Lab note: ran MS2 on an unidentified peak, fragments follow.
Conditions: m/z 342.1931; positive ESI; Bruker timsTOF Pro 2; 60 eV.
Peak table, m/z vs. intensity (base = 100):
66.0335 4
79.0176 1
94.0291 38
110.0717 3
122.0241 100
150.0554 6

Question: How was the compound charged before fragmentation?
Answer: [M+H]+
Question: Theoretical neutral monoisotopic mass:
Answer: 341.1852
Question: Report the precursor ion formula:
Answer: C18H24N5O2+
Question: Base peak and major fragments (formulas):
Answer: 150.0554 C8H8NO2+; 122.0241 C6H4NO2+; 94.0291 C5H4NO+; 66.0335 C4H4N+
Question: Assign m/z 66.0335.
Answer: C4H4N+
Question: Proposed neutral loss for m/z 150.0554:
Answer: C10H16N4
Question: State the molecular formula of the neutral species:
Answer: C18H23N5O2
Question: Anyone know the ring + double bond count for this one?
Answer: 10
Question: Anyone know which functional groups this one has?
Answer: amide; aniline nitrogen; pyridine; piperidine
Question: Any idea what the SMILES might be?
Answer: CCOc1ccc(C(=O)N2CCC(Nc3ccc(C)nn3)CC2)cn1
